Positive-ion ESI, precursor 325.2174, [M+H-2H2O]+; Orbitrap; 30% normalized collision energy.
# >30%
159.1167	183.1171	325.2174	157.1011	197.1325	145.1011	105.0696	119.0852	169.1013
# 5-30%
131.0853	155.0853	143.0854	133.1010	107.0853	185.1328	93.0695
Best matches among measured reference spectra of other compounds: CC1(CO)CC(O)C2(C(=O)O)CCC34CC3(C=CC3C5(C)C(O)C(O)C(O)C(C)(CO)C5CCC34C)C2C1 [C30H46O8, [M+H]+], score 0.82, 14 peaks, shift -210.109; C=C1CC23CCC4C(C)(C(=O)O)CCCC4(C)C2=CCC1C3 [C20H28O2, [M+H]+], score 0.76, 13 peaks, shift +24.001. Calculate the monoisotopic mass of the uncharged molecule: 360.2301. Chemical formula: C22H32O4. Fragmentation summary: 183.1171 C14H15+, 159.1167 C12H15+, 157.1011 C12H13+. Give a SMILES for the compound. CC#CCC(C)C(O)C=CC1C(O)CC2CC(=CCCCC(=O)O)CC21. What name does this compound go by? Iloprost.
